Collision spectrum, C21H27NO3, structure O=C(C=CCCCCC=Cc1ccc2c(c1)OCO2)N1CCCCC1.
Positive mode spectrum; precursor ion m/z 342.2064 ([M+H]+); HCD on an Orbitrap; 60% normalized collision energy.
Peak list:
69.0696 18 C5H9+
79.0539 10 C6H7+
84.0805 7 C5H10N+
86.0961 18 C5H12N+
103.0539 19 C8H7+
131.0489 23 C9H7O+
135.0438 100 C8H7O2+
138.0912 16 C8H12NO+
